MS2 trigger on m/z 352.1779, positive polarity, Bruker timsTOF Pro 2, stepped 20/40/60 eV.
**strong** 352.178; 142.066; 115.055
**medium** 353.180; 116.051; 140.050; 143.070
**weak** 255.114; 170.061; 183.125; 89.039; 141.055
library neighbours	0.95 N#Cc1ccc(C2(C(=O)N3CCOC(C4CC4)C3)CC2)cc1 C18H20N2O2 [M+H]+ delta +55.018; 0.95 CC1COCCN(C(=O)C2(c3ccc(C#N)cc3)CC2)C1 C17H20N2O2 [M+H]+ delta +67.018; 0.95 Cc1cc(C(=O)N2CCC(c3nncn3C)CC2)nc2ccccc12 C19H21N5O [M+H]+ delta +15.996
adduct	[M+H]+
formula	C19H21N5O2
groups	amide; nitrile; benzene ring; morpholine
smiles	n1(CC)cnnc1C1CN(C(=O)C2(c3ccc(C#N)cc3)CC2)CCO1
